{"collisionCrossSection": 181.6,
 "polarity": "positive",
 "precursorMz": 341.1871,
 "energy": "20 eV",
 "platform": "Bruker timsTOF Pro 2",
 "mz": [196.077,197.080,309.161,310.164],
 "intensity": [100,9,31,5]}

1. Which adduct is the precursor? [M+H]+
2. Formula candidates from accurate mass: C11H26FN6O3P (+3.0 ppm), C20H24N2O3 (+3.3 ppm), C13H21FN8O2 (+7.9 ppm); 41 CHNOPSFCl formulas within 10 ppm
3. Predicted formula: C20H24N2O3
4. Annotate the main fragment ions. 309.161 C19H21N2O2+; 196.077 C13H10NO+
5. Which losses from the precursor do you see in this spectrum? CH4O (methanol) to 309.161
6. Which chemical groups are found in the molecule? amide; methoxy; aniline nitrogen; benzene ring
7. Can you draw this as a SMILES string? COC1(CNC(=O)c2ccccc2Nc2ccccc2)CCOCC1
